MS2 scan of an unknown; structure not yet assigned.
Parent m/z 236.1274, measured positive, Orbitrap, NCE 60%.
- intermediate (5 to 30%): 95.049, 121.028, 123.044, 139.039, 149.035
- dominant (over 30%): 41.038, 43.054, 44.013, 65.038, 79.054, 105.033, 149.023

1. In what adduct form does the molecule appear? [M+H]+
2. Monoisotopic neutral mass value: 235.1208
3. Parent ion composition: C13H18NO3+
4. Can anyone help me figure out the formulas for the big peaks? 149.023 C8H5O3+; 79.054 C6H7+; 44.013 CH2NO+; 43.054 C3H7+; 41.038 C3H5+
5. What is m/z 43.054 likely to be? C3H7+
6. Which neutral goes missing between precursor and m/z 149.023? C5H13N
7. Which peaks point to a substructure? 105.033 = benzoyl
8. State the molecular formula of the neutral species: C13H17NO3
9. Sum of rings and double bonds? 6
10. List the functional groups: carboxylic acid; amide; benzene ring
11. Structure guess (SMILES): CC(C)(C)CNC(=O)c1ccc(C(=O)O)cc1
